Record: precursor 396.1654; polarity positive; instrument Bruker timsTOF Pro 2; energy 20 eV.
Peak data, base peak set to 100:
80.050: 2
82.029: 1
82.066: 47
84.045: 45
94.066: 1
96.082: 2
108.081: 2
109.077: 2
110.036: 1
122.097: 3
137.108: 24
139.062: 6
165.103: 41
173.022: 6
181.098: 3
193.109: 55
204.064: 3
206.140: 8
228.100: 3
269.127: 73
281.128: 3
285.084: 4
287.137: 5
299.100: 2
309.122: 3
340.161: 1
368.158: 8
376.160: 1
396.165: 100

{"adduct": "[M+H]+", "precursor_ion": "C18H21F3N5O2+", "formula": "C18H20F3N5O2", "smiles": "CN(C(=O)c1ccc(C(F)(F)F)cc1)C1CCN(C(=O)c2cn(C)nn2)CC1"}
